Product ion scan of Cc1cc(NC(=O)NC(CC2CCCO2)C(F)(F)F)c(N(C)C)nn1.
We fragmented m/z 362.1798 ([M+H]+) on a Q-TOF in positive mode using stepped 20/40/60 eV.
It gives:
mz,intensity,formula
82.0527,27,
93.0448,85,C5H5N2+
95.0604,32,C5H7N2+
109.0636,40,
110.0716,99,C5H8N3+
121.0636,23,
125.0950,30,
135.0659,22,C6H7N4+
136.0509,55,C6H6N3O+
137.0827,36,C6H9N4+
138.0904,148,
151.0984,101,
153.1140,999,C7H13N4+
179.0934,996,
362.1809,262,C15H23F3N5O2+
